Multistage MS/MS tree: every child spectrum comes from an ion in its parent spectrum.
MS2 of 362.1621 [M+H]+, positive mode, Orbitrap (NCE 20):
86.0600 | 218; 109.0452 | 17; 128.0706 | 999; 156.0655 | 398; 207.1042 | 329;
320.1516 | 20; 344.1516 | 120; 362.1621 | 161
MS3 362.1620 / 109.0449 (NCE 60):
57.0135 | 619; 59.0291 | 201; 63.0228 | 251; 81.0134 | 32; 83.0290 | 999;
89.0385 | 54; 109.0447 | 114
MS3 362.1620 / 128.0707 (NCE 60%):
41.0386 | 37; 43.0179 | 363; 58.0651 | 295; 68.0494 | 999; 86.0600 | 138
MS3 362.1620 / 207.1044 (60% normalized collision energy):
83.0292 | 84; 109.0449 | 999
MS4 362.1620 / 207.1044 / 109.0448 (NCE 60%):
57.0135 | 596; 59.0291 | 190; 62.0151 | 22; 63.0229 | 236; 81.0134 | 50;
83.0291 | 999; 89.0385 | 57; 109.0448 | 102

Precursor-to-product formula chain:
C17H21FN5O3+, minus C10H15N5O3 gives C7H6F+
C17H21FN5O3+, minus C11H11FN4O gives C6H10NO2+
C17H21FN5O3+, minus C7H9NO3 gives C10H12FN4+, minus C3H6N4 gives C7H6F+
FORMULA	C17H20FN5O3
SMILES	CC(=O)N1CC(O)CC1C(=O)Nc1nnn(Cc2ccccc2F)c1C
